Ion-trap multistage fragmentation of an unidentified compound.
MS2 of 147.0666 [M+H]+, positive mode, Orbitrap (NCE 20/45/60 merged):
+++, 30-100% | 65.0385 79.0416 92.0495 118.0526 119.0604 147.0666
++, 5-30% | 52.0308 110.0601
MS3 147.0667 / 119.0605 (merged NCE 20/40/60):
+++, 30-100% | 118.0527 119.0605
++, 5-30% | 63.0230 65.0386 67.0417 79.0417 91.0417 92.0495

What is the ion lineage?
C7H7N4+, minus N2 gives C7H7N2+
FORMULA	C7H6N4
CLASS	Pyridyltriazoles
SMILES	c1cncc(-c2cn[nH]n2)c1
